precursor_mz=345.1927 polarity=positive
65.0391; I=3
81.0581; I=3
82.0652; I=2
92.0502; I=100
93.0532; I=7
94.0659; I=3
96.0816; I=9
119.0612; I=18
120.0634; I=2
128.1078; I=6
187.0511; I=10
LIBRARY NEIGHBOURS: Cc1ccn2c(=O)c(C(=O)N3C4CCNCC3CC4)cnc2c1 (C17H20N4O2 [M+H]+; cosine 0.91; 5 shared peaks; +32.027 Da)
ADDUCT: [M+H]+
FORMULA: C18H24N4O3
FRAGMENTS: 187.0511 C10H7N2O2+; 119.0612 C7H7N2+; 92.0502 C6H6N+
GROUPS: amide; methoxy; tertiary amine; pyridine; pyrrolidine; pyrimidine
SMILES: COC1CC(CN(C)C(=O)c2cnc3cc(C)ccn3c2=O)N(C)C1
INSTRUMENT: Bruker timsTOF Pro 2
COLLISION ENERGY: 60 eV
CCS: 181.5
